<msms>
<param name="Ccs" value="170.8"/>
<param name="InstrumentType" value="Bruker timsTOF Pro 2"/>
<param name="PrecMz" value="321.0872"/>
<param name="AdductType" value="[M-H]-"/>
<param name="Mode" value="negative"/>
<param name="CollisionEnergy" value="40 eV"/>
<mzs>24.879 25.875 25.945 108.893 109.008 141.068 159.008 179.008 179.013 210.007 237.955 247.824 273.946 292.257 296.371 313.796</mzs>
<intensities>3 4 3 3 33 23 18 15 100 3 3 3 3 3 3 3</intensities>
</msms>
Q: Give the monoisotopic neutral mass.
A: 322.0941
Q: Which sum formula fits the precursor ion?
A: C13H13F4N2O3-
Q: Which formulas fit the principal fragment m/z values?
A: 179.013 C7H3F4O-
Q: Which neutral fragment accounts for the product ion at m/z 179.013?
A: C6H10N2O2
Q: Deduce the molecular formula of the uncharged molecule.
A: C13H14F4N2O3
Q: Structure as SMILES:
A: CC(C)C(NC(=O)c1c(F)cc(OC(F)F)cc1F)C(N)=O
